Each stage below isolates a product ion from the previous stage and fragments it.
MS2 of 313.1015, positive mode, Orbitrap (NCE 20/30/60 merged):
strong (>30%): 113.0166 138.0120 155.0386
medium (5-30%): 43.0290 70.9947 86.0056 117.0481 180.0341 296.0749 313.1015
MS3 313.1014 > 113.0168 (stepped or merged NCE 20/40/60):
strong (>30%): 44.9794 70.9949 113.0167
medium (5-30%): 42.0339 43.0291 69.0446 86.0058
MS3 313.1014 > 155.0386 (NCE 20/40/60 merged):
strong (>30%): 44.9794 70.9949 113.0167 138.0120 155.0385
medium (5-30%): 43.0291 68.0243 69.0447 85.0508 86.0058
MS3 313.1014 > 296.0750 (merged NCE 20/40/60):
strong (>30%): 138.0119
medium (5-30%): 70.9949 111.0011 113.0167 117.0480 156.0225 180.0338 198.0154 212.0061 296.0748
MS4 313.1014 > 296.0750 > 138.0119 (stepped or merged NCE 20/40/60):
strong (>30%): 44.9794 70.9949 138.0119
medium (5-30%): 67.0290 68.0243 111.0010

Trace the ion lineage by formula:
C10H17N8S2+ -(C6H12N6S)-> C4H5N2S+
C10H17N8S2+ -(C5H10N4S)-> C5H7N4S+
C10H17N8S2+ -(H3N)-> C10H14N7S2+ -(C5H10N4S)-> C5H4N3S+
Which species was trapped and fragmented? [M+H]+. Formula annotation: C10H16N8S2. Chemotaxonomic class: Azoles / Thiazoles. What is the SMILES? CN=C(NC#N)NCCSCc1csc(N=C(N)N)n1. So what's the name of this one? Tiotidine.
